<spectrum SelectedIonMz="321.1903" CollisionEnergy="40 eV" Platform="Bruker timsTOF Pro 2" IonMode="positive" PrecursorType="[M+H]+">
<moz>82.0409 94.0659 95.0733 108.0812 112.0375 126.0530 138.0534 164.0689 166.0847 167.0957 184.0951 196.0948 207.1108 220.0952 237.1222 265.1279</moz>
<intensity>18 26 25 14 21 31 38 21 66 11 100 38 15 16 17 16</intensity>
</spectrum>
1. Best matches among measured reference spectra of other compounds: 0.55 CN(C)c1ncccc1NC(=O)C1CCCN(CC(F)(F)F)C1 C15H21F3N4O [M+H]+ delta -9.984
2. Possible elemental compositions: C14H23F3N4O (+2.0 ppm), C10H25N8O2P (-2.5 ppm), C11H25ClN8O (-3.0 ppm), C19H28O2S (+6.3 ppm); 21 CHNOPSFCl formulas within 10 ppm
3. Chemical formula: C14H23F3N4O
4. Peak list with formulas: 196.0948 C8H13F3NO+, 184.0951 C7H13F3NO+, 166.0847 C7H11F3N+, 138.0534 C5H7F3N+, 126.0530 C4H7F3N+
5. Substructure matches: alcohol; tertiary amine; piperidine; trifluoromethyl
6. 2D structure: C(F)(F)(F)C1C(CO)CCCN1Cc1cn(C(C)(C)C)nn1
